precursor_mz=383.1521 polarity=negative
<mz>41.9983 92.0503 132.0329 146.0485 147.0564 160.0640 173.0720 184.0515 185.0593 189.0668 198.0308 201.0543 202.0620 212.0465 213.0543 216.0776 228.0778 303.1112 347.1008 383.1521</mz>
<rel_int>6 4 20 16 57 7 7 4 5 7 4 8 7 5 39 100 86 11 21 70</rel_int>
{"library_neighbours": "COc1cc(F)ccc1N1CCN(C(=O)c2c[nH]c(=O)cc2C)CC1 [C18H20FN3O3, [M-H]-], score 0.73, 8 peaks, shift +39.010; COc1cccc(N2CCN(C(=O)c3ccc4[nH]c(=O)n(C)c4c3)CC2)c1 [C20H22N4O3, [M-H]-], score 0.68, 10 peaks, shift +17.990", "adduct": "[M-H]-", "formula": "C20H21FN4O3", "fragments": "228.0778 C12H10N3O2-, 216.0776 C11H10N3O2-, 213.0543 C11H7N3O2-, 201.0543 C10H7N3O2-, 160.0640 C9H8N2O-, 147.0564 C8H7N2O-, 146.0485 C8H6N2O-, 132.0329 C7H4N2O-", "diagnostic_ions": "41.9983 = cyanate", "smiles": "c1cc(N2CCN(C(=O)c3ccc4[nH]c(=O)n(C)c4c3)CC2)c(OC)cc1F", "instrument": "Orbitrap ID-X, MSn scans merged into one pseudo-MS2", "collision_energy": "merged NCE 20/40/45/60"}
